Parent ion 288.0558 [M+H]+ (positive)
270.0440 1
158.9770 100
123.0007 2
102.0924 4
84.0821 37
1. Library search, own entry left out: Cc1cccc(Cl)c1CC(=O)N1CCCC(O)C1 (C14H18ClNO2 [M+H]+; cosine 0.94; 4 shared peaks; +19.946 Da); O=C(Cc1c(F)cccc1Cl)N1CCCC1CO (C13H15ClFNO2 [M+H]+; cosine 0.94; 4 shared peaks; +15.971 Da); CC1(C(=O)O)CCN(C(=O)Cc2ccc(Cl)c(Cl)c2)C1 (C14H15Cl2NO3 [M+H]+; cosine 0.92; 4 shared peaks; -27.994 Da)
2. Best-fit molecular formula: C13H15Cl2NO2
3. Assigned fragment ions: 158.9770 C7H5Cl2+, 102.0924 C5H12NO+, 84.0821 C5H10N+
4. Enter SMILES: O=C(Cc1ccc(Cl)cc1Cl)N1CCCC(O)C1
5. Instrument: Bruker timsTOF Pro 2
6. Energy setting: 40 eV
7. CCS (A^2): 160.9
